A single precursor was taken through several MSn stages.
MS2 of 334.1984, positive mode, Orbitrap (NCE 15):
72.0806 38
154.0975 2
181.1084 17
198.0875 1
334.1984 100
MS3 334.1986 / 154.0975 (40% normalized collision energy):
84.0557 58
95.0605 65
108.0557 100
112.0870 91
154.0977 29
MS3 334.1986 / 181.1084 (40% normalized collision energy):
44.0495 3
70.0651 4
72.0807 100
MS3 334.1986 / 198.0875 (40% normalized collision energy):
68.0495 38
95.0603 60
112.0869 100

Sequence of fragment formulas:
C15H24N7O2+, minus C8H12N4O gives C7H12N3O+
C15H24N7O2+, minus C7H11N3O gives C8H13N4O+
Adduct: [M+H]+
Formula: C15H23N7O2
Smiles: Cc1nc(C2CCN(C(=O)Nc3cnn(CCN(C)C)c3)C2)no1
